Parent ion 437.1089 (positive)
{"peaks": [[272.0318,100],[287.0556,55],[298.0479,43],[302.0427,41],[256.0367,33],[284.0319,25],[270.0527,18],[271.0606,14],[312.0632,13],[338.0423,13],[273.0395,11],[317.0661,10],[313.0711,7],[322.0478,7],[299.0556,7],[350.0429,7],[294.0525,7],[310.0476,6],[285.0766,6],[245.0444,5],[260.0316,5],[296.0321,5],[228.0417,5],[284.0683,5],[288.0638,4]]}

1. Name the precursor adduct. [M+H]+
2. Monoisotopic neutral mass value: 436.1006
3. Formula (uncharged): C20H20O11
4. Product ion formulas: 302.0427 C15H10O7+; 298.0479 C16H10O6+; 287.0556 C15H11O6+; 284.0319 C15H8O6+; 272.0318 C14H8O6+; 271.0606 C15H11O5+; 270.0527 C15H10O5+; 256.0367 C14H8O5+
5. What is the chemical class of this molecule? Benzopyrans / 1-benzopyrans
6. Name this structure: Irisxanthone
7. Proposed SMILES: OCC1OC(c2c(O)cc3oc4c(OC)c(O)ccc4c(=O)c3c2O)C(O)C(O)C1O
8. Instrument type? Orbitrap ID-X
9. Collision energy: 60% (normalized)
